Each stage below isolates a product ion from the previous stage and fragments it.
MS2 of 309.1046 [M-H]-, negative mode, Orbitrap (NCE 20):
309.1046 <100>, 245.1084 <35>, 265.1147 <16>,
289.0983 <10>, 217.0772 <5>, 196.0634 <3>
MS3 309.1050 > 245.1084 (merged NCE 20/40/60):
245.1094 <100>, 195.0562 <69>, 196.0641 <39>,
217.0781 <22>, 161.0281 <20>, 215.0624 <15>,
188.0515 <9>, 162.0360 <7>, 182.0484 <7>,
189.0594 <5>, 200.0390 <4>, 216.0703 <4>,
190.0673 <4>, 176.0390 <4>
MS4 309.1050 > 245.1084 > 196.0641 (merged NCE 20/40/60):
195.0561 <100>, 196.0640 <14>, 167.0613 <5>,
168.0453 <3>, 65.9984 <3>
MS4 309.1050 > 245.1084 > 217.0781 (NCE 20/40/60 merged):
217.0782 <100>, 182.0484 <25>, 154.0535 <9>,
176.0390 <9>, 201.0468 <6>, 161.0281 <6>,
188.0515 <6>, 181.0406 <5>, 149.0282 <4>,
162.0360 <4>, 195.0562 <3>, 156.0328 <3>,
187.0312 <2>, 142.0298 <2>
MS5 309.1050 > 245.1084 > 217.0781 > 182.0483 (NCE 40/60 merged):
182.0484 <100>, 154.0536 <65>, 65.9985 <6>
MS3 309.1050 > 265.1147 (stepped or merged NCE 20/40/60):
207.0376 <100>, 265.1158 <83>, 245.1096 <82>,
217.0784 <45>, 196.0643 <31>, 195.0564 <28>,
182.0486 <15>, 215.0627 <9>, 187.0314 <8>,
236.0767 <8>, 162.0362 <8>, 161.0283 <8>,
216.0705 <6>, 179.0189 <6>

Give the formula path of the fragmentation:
C15H15F2N2O3- -(CHFO2)-> C14H14FN2O- -(C2H4)-> C12H10FN2O- -(CH4F)-> C11H6N2O-
C15H15F2N2O3- -(CO2)-> C14H15F2N2O-
Formula: C15H16F2N2O3
Smiles: N(CCC)c1c(F)cc2c(=O)c(C(=O)O)cn(CC)c2c1F
